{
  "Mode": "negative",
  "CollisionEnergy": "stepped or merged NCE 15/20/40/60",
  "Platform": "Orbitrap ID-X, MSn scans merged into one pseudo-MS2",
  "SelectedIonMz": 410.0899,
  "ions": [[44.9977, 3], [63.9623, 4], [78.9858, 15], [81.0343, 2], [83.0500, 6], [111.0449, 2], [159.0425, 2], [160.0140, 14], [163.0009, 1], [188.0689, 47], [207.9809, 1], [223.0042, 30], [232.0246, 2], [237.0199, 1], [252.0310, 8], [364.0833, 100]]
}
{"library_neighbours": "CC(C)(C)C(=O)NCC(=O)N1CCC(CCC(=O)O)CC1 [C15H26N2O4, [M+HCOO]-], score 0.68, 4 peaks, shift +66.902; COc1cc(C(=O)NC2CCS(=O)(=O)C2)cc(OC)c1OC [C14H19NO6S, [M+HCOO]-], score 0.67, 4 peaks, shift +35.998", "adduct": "[M+HCOO]-", "neutral_mass": "365.0909", "candidate_formulas": "C10H13F6N5O3 (-1.5 ppm), C15H18F3NO4S (+2.3 ppm), C21H19NOS2 (+2.4 ppm), C20H15NO6 (+4.8 ppm); 58 CHNOPSFCl formulas within 5 ppm", "formula": "C15H18F3NO4S", "fragments": "364.0833 C15H17F3NO4S-; 223.0042 C8H6F3O2S-; 188.0689 C9H9F3N-", "groups": "amide, sulfone, alcohol, benzene ring, trifluoromethyl", "smiles": "CS(=O)(=O)c1cc(CNC(=O)C2(O)CCCC2)cc(C(F)(F)F)c1"}
